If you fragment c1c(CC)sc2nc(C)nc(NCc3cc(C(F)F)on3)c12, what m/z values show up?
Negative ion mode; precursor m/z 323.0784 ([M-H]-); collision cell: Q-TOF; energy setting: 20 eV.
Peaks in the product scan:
**above 30% of base peak** 118.011
**5-30%** 296.068,323.079
**below 5%** 283.066
Ion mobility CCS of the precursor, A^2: 176.0
